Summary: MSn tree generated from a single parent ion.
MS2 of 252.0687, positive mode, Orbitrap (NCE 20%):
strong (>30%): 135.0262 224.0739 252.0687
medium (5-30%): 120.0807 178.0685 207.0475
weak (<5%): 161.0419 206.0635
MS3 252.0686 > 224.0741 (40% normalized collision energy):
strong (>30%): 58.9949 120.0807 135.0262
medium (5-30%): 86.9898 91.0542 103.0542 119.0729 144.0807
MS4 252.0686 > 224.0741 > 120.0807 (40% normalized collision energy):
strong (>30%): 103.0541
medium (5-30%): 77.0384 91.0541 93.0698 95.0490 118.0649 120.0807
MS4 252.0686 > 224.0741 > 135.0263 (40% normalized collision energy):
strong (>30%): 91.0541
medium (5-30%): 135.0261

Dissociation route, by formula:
C12H14NO3S+ -(CO)-> C11H14NO2S+ -(C3H4O2S)-> C8H10N+
C12H14NO3S+ -(CO)-> C11H14NO2S+ -(C3H7NO2)-> C8H7S+
Q: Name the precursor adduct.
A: [M+H]+
Q: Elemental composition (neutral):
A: C12H13NO3S
Q: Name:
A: 6-benzyl-5-oxothiomorpholine-3-carboxylic acid
Q: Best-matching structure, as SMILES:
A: O=C(O)C1CSC(Cc2ccccc2)C(=O)N1
